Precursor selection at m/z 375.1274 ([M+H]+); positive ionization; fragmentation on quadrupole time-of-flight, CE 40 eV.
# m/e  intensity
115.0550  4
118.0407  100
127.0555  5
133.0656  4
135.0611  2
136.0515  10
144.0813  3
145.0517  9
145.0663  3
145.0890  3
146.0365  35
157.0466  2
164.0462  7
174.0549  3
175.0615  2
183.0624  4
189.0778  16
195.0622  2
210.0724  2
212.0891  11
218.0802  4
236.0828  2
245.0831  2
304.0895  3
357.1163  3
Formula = C18H16F2N4O3
Groups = amide, benzene ring, pyridine, morpholine, imidazole
Smiles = O=C(c1ccc2nc[nH]c2n1)N1CCOC(c2ccc(OC(F)F)cc2)C1
